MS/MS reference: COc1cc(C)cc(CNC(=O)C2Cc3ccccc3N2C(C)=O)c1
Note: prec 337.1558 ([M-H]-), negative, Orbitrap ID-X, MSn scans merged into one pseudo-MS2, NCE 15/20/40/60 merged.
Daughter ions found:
295.145|100 C18H19N2O2-; 116.051|82 C8H6N-; 121.066|14 C8H9O-; 144.045|13 C9H6NO-; 337.156|8 C20H21N2O3-; 106.043|3 C7H6O-; 146.061|2 C9H8NO-
